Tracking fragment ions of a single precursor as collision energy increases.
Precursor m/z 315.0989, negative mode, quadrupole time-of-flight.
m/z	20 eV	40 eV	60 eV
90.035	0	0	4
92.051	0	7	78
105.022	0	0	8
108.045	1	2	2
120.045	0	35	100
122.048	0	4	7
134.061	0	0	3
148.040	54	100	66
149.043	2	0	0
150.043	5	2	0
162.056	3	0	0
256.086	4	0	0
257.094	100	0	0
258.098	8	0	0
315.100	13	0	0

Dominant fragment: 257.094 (C14H13N2O3-) at low energy, 120.045 (C7H6NO-) at high energy.
- Precursor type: [M-H]-
- Fragment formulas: 257.094 C14H13N2O3-, 148.040 C8H6NO2-, 120.045 C7H6NO-, 92.051 C6H6N-
- Top-ranked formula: C16H16N2O5
- 2D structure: Cc1cc(OCC(=O)O)ccc1NC(=O)c1cc(C2CC2)no1
- Can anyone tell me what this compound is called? 2-[4-(3-cyclopropyl-1,2-oxazole-5-amido)-3-methylphenoxy]acetic acid
